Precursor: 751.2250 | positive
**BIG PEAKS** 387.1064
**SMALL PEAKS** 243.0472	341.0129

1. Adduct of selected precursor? [2M+Na]+
2. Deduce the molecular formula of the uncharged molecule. C19H16N4O4
3. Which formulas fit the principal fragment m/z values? 387.1064 C19H16N4NaO4+
4. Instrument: Bruker timsTOF Pro 2
5. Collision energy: 40 eV
6. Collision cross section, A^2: 249.1
